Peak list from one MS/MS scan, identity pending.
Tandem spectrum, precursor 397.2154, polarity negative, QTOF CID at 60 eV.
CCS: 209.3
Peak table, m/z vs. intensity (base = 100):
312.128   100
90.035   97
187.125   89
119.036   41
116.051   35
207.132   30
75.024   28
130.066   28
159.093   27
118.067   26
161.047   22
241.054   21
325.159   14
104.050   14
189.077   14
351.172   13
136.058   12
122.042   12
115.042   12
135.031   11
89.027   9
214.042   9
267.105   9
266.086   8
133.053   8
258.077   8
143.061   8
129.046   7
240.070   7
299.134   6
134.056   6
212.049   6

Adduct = [M-H]-
Formula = C21H27FN6O
Smiles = CCN1CCN(c2ccc(C(=O)Nc3cncnc3N3CCCC3)cc2F)CC1
Name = 4-(4-ethylpiperazin-1-yl)-3-fluoro-N-[4-(pyrrolidin-1-yl)pyrimidin-5-yl]benzamide
